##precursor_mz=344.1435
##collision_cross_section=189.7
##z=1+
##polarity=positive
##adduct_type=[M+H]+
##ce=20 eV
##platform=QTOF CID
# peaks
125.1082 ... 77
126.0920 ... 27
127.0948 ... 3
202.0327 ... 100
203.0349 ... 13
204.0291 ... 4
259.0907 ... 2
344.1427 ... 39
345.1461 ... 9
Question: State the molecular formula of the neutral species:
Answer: C18H21N3O2S
Question: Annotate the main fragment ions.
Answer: 202.0327 C11H8NOS+; 126.0920 C7H12NO+; 125.1082 C7H13N2+
Question: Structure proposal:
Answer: Cc1csc(-c2ccc(C(=O)NC(C)CN3CCCC3=O)cc2)n1
